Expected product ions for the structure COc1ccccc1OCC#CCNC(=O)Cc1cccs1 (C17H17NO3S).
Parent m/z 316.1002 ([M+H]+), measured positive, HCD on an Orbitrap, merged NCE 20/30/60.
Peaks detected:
68.049 <624> "C4H6N+"; 91.054 <22> "C7H7+"; 97.010 <836> "C5H5S+"; 115.054 <60> "C9H7+"; 143.049 <47> "C10H7O+"; 160.076 <28> "C10H10NO+"; 175.075 <141> "C11H11O2+"; 192.048 <999> "C10H10NOS+"; 192.102 <38> "C11H14NO2+"; 193.055 <41> "C10H11NOS+"
